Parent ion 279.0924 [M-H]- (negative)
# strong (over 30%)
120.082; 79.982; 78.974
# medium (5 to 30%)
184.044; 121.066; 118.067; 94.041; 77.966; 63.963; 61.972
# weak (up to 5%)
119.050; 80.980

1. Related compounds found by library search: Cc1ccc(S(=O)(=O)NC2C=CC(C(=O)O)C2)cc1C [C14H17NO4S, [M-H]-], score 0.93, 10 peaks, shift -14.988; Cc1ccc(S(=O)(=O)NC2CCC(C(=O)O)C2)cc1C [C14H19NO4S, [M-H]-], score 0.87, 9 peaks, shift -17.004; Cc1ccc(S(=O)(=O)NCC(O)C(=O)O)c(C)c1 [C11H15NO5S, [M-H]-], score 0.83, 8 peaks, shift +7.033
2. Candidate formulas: C12H16N4O2S (+1.0 ppm), C7H17ClN8S (+4.1 ppm), C9H18Cl2N6 (+9.6 ppm), C10H15F3N4S (+9.7 ppm); 29 CHNOPSFCl formulas within 10 ppm
3. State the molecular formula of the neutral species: C12H16N4O2S
4. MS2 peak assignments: 94.041 C4H4N3-, 79.982 H2NO2S-, 78.974 HNO2S-, 77.966 NO2S-, 61.972 NOS-
5. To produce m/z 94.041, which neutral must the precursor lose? C8H11NO2S
6. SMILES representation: Cc1ccc(S(=O)(=O)NC(C)c2nc[nH]n2)cc1C
7. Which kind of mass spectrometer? Bruker timsTOF Pro 2
8. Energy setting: 60 eV
9. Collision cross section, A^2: 161.8
